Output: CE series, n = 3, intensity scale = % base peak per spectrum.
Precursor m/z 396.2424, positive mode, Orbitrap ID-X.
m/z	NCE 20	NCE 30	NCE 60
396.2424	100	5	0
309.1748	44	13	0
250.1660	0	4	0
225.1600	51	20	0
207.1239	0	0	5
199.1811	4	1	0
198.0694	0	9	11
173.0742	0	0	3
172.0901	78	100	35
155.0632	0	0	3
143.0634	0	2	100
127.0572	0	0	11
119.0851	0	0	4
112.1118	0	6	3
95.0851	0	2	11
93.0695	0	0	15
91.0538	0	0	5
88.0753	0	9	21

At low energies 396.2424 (C19H34N5O2S+) dominates the spectrum; 143.0634 (C6H11N2S+) does so at high energies.
Q: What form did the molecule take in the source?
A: [M+H]+
Q: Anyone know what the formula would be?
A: C19H33N5O2S
Q: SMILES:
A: CC(C)(C)c1nnc(CNC(=O)NCC2(N3CCOCC3)CCCCC2)s1
